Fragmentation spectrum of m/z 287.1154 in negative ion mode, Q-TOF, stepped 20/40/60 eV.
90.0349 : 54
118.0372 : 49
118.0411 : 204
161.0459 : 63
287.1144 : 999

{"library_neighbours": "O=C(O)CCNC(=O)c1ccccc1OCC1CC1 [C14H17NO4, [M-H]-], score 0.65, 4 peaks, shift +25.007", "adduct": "[M-H]-", "candidate_formulas": "C14H16N4O3 (+1.5 ppm), C14H24O2S2 (+3.1 ppm), C9H17ClN8O (+4.5 ppm), C14H19ClF2N2 (+7.6 ppm); 29 CHNOPSFCl formulas within 10 ppm", "formula": "C14H16N4O3", "precursor_ion": "C14H15N4O3-", "groups": "carboxylic acid; amide; pyrazole; pyrimidine", "smiles": "O=C(NC1CCCCC1C(=O)O)c1cnn2cccnc12", "name": "rac-(1R,2S)-2-{pyrazolo[1,5-a]pyrimidine-3-amido}cyclohexane-1-carboxylic acid"}
